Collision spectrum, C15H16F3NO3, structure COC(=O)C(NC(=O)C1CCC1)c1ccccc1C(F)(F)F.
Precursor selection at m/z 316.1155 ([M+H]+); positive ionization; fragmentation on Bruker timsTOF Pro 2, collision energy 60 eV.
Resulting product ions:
short (<5%) | 141.052
medium (5-30%) | 189.053,159.042,107.030
tall (>30%) | 155.031,154.047,134.041,127.036
CCS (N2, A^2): 162.6
